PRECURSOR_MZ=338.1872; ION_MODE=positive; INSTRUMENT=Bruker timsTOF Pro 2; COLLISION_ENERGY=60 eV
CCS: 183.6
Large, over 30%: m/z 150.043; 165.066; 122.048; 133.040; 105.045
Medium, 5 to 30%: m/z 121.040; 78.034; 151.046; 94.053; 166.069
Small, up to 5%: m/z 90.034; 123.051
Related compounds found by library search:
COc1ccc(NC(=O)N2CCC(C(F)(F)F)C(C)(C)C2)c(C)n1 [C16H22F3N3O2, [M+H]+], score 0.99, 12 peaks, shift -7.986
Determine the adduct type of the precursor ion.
[M+H]+
Formulas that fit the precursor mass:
C14H29Cl2N5 (-0.2 ppm), C11H25FN7O2P (+2.3 ppm), C20H23N3O2 (+2.7 ppm), C14H28ClN3O4 (+9.2 ppm), C25H23N (-9.3 ppm); 30 CHNOPSFCl formulas within 10 ppm
Q: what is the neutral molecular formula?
C20H23N3O2
Interpreted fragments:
165.066 C8H9N2O2+, 150.043 C7H6N2O2+, 133.040 C7H5N2O+, 122.048 C6H6N2O+, 105.045 C6H5N2+
Please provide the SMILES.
c1cc(NC(=O)N2CC3(CCC3)C2c2ccccc2)c(C)nc1OC
